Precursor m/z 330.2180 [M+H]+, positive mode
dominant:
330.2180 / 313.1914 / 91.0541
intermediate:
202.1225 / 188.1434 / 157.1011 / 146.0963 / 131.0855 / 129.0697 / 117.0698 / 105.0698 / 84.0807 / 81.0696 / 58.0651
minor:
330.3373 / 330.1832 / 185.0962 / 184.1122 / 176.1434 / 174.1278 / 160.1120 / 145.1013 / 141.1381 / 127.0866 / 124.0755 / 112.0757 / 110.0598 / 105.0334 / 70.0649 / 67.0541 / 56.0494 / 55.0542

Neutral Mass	329.2103
Formula	C19H27N3O2
Groups	amide, urea, benzene ring, piperidine
Smiles	NC(=O)N1CCCC(C(=O)N2CCCC(c3ccccc3)CC2)C1
Instrument	Orbitrap ID-X
Collision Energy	stepped or merged NCE 15/20/30/60
